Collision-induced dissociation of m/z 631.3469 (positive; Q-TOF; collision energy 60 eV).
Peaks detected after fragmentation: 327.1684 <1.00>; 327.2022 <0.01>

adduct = [2M+Na]+
formula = C17H24N2O3
fragments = 327.1684 C17H24N2NaO3+
